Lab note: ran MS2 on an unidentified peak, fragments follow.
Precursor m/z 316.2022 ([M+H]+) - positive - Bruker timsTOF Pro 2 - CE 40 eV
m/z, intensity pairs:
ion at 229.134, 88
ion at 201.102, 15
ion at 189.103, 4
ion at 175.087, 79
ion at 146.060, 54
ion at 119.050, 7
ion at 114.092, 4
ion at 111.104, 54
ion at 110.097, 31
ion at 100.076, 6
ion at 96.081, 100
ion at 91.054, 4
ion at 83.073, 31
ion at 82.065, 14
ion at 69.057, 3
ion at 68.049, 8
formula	C18H25N3O2
smiles	CC1C(N2CCOCC2)CCN1CCOc1ccccc1C#N
